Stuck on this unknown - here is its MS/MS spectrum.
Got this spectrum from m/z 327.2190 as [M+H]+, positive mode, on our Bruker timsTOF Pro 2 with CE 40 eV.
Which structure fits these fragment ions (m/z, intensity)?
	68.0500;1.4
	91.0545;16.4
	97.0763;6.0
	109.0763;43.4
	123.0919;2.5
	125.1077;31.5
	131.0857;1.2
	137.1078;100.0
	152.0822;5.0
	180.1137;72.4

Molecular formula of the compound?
C19H26N4O
Functional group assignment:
urea; benzene ring; pyrazole
Molecular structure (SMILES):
CCn1nc(C)c(CNC(=O)N2CC(C)C2c2ccccc2)c1C
